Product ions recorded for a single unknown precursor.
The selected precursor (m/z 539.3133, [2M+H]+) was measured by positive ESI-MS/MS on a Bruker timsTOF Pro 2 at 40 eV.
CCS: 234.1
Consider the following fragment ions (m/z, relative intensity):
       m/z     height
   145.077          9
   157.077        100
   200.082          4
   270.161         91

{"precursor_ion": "C32H39N6O2+", "formula": "C16H19N3O", "groups": "amide, benzene ring, imidazole", "smiles": "CC1(CC(=O)NCc2ccc(-c3c[nH]cn3)cc2)CC1", "name": "N-{[4-(1H-imidazol-4-yl)phenyl]methyl}-2-(1-methylcyclopropyl)acetamide"}
